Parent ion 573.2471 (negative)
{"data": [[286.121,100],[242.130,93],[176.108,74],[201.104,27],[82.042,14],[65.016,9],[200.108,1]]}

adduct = [2M-H]-
formula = C15H17N3O3
smiles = Cc1ccccc1C(C)CC(=O)Nc1cc(C(=O)O)n[nH]1
name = 5-[3-(2-methylphenyl)butanamido]-1H-pyrazole-3-carboxylic acid
instrument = Bruker timsTOF Pro 2
collision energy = 40 eV
ccs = 247.2
